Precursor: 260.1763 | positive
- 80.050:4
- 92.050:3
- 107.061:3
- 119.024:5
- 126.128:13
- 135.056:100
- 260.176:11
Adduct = [M+H]+
Neutral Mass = 259.1685
Candidate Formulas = C15H21N3O (+2.2 ppm), C12H22FN3O2 (-2.2 ppm), C13H26NO2P (-4.2 ppm), C14H26ClNO (-4.9 ppm), C10H21F4N3 (+7.2 ppm); 6 CHNOPSFCl formulas within 10 ppm
Formula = C15H21N3O
Precursor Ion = C15H22N3O+
Fragments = 135.056 C7H7N2O+, 126.128 C8H16N+, 119.024 C6H3N2O+, 107.061 C6H7N2+, 92.050 C6H6N+, 80.050 C5H6N+
Smiles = Cc1ccc(NC(=O)N2CC(C3CCCC3)C2)cn1
Instrument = Bruker timsTOF Pro 2
Collision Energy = 20/40/60 eV combined
Ccs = 170.3
